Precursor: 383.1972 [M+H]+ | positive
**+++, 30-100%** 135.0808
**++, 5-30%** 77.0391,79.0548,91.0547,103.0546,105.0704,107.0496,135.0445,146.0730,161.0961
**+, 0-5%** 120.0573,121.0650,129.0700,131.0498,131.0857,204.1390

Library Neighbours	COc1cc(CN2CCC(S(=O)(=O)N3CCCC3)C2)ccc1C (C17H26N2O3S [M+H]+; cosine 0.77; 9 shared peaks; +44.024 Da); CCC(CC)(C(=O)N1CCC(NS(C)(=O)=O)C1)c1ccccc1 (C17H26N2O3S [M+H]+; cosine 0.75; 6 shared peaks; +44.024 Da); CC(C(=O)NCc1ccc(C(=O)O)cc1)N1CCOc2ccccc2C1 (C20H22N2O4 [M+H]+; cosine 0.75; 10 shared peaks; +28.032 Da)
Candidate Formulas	C22H32ClFS (+0.5 ppm), C15H23F5N6 (-1.3 ppm), C22H26N2O4 (+1.7 ppm); 73 CHNOPSFCl formulas within 10 ppm
Formula	C22H26N2O4
Precursor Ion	C22H27N2O4+
Diagnostic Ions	121.0650 = methoxybenzyl; 107.0496 = hydroxybenzyl; 91.0547 = benzyl/tropylium; 77.0391 = phenyl
Groups	carboxylic acid, amide, methoxy, tertiary amine, benzene ring
Smiles	COc1ccc2c(c1)CCCN(C(C)C(=O)NCc1ccc(C(=O)O)cc1)C2
Instrument	Bruker timsTOF Pro 2
Collision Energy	60 eV
Ccs	196.0
